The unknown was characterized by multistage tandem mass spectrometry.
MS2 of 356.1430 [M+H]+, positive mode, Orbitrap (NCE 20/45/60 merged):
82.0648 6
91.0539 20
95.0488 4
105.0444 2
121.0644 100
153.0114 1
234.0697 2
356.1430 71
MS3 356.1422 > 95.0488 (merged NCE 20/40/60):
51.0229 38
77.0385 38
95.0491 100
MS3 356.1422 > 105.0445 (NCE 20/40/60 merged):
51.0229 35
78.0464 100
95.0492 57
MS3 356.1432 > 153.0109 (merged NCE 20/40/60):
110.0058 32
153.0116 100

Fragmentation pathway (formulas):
C19H22N3O2S+ -(C13H15N3OS)-> C6H7O+
C19H22N3O2S+ -(C13H17NO2S)-> C6H5N2+
C19H22N3O2S+ -(C13H17NO)-> C6H5N2OS+
Question: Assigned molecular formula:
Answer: C19H21N3O2S
Question: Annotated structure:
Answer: COc1cccc(CN2CCC(c3nnc(-c4ccsc4)o3)CC2)c1
